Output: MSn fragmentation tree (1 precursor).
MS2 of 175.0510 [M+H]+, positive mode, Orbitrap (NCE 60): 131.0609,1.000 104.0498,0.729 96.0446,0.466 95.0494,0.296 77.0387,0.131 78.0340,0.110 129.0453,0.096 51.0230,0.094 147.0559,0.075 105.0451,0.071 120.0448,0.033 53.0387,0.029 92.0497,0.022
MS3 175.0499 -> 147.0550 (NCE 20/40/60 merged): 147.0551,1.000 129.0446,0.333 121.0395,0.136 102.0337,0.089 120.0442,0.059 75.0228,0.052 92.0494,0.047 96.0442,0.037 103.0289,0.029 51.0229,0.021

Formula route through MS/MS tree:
C9H7N2O2+ -(CO)-> C8H7N2O+
formula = C9H6N2O2
smiles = O=C(O)c1ccc2ccncc2n1
name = 1,7-NAPHTHYRIDINE-2-CARBOXYLIC ACID
